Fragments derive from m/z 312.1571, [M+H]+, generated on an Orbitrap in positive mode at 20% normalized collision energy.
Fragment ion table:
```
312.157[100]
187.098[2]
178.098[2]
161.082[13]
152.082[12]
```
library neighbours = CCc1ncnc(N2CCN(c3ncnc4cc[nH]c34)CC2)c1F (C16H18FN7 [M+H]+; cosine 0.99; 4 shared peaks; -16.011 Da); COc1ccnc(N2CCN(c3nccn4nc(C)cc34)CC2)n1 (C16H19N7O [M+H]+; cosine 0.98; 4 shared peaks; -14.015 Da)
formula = C15H17N7O
fragments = 161.082 C8H9N4+, 152.082 C7H10N3O+
name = 4-methoxy-6-(4-{pyrazolo[1,5-a]pyrimidin-5-yl}piperazin-1-yl)pyrimidine
smiles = COc1cc(N2CCN(c3ccn4nccc4n3)CC2)ncn1
